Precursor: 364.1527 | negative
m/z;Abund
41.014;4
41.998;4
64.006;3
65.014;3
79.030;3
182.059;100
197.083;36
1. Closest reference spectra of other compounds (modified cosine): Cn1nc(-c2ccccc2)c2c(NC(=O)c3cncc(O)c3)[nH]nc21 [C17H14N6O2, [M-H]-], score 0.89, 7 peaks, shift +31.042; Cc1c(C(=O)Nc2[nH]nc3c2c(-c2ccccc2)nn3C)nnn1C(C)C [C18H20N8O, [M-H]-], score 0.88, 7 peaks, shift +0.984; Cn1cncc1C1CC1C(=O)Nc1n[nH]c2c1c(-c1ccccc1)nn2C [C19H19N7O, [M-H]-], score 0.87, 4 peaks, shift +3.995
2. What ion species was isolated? [M-H]-
3. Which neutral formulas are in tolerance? C18H19N7O2 (-0.1 ppm), C13H22F3N7S (-2.7 ppm), C16H29FNO3PS (+2.7 ppm), C9H25ClFN7O5 (+2.7 ppm), C15H20FN7O3 (-3.3 ppm); 32 CHNOPSFCl formulas within 5 ppm
4. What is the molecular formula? C18H19N7O2
5. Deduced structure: COC(C(=O)Nc1[nH]nc2c1c(-c1ccccc1)nn2C)c1cnn(C)c1
6. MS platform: Orbitrap ID-X
7. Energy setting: 60% (normalized)
